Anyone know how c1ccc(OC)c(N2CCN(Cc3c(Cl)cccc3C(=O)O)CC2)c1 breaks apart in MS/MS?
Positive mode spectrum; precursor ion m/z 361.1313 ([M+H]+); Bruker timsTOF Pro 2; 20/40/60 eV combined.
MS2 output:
S (above 30% of base peak) at m/z 150.0920 361.1322.
M (5-30%) at m/z 135.0683 134.0606 194.0374 192.1264.
W (below 5%) at m/z 169.0058 343.1213 190.1108 120.0451.
CCS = 182.3
